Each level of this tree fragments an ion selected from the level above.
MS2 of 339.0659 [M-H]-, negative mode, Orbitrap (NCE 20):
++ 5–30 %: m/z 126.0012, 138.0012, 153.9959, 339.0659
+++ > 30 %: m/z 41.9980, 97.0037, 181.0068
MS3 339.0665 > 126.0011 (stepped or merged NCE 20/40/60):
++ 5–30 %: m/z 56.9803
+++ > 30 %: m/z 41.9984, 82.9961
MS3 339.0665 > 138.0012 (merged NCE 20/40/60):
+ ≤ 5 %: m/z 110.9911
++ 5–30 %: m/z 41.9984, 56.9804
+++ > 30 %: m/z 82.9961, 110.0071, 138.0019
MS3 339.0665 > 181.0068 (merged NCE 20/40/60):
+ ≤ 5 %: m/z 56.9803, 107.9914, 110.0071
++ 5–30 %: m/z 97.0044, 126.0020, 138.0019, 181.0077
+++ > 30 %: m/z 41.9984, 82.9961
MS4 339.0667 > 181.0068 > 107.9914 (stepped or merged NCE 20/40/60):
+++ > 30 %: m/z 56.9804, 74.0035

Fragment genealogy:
C15H11N6O2S- -(C10H7N5O)-> C5H4NOS-
C15H11N6O2S- -(C9H7N5O)-> C6H4NOS-
Best-fit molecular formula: C15H12N6O2S. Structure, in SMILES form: Cn1nnc2ccc(-c3noc(CNC(=O)c4cccs4)n3)cc21.
